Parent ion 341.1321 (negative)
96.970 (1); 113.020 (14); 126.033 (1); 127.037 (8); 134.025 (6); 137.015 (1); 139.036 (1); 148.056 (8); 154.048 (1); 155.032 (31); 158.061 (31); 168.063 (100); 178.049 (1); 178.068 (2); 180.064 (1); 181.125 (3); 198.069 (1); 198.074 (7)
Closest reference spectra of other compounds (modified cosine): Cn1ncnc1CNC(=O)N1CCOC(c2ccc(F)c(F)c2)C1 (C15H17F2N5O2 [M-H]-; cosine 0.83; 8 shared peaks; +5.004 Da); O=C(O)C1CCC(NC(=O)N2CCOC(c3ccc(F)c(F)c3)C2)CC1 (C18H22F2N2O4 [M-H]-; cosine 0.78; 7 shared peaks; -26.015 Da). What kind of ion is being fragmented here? [M+HCOO]-. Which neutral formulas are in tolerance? C15H18F2N2O2 (+0.9 ppm), C18H20N2S (-2.8 ppm), C14H23ClF2O2 (-5.3 ppm), C11H14F2N8 (+10.0 ppm); 27 CHNOPSFCl formulas within 10 ppm. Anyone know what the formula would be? C15H18F2N2O2. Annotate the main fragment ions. 198.074 C10H10F2NO-, 168.063 C9H8F2N-, 158.061 C10H8NO-, 155.032 C8H5F2O-, 148.056 C9H7FN-, 127.037 C7H5F2-, 113.020 C6H3F2-. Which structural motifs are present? urea; benzene ring; morpholine; aryl fluoride. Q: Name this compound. 2-(3,4-difluorophenyl)-N-(2-methylcyclopropyl)morpholine-4-carboxamide. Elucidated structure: CC1CC1NC(=O)N1CCOC(c2ccc(F)c(F)c2)C1. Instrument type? Bruker timsTOF Pro 2. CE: 40 eV. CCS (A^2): 178.5.
